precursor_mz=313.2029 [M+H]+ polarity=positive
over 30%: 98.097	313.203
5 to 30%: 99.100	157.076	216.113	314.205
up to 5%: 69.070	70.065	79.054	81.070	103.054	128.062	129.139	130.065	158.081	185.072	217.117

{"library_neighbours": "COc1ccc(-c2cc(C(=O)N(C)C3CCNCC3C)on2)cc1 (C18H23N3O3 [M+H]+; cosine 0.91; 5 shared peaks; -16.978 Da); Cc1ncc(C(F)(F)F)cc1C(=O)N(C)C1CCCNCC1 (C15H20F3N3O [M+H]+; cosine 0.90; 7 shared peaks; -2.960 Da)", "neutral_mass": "312.1950", "formula": "C18H24N4O", "fragments": "216.113 C12H14N3O+, 157.076 C10H9N2+, 130.065 C9H8N+, 98.097 C6H12N+", "name": "N-(azepan-4-yl)-N-methyl-2-[4-(1H-pyrazol-1-yl)phenyl]acetamide", "smiles": "CN(C(=O)Cc1ccc(-n2cccn2)cc1)C1CCCNCC1", "instrument": "Bruker timsTOF Pro 2", "collision_energy": "20/40/60 eV combined", "ccs": "181.9"}
